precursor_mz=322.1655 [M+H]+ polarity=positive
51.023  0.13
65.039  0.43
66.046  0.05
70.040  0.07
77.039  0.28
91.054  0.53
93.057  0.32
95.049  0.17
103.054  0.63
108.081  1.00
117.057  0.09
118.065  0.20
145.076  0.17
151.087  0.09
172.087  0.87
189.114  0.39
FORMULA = C18H19N5O
DIAGNOSTIC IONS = 91.054 = benzyl/tropylium; 77.039 = phenyl
RDBE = 12
SMILES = Cc1cccc(NC(=O)NC(Cn2nccn2)c2ccccc2)c1
INSTRUMENT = Orbitrap ID-X, MSn scans merged into one pseudo-MS2
COLLISION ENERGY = stepped or merged NCE 15/20/40/60
